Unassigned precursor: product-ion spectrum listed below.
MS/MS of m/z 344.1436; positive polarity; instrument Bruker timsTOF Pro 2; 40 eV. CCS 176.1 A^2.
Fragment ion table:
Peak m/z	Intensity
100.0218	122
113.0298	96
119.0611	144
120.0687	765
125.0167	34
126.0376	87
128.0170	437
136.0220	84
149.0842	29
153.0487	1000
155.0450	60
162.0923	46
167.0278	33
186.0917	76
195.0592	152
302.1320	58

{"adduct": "[M+H]+", "neutral_mass": "343.1354", "precursor_ion": "C18H22N3O2S+", "fragments": "195.0592 C9H11N2OS+, 153.0487 C7H9N2S+, 100.0218 C4H6NS+", "formula": "C18H21N3O2S", "rdbe": "10", "groups": "amide; aniline nitrogen; benzene ring; thiazole", "name": "N-cyclopropyl-N-{4-[(3-methyl-3,4-dihydro-2H-1,4-benzoxazin-4-yl)methyl]-1,3-thiazol-2-yl}acetamide", "smiles": "CC(=O)N(c1nc(CN2c3ccccc3OCC2C)cs1)C1CC1"}
